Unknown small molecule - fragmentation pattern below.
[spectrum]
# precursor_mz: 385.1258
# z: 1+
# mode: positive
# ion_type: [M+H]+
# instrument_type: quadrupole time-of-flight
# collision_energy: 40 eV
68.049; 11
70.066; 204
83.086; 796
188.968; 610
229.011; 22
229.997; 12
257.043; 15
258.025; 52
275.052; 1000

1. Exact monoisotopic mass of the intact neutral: 384.1177
2. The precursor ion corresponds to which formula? C17H25N2O4S2+
3. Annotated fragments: 275.052 C10H15N2O3S2+; 258.025 C10H12NO3S2+; 188.968 C6H5O3S2+; 83.086 C6H11+; 70.066 C4H8N+
4. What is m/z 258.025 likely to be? C10H12NO3S2+
5. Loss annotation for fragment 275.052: C7H10O
6. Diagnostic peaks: 70.066 = pyrrolinium (proline/pyrrolidine immonium)
7. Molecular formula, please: C17H24N2O4S2
8. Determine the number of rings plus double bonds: 7
9. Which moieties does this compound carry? amide; pyrrolidine; thiophene
10. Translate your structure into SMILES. CS(=O)(=O)c1cc(C(=O)NC2CCN(C(=O)C3CCCCC3)C2)cs1
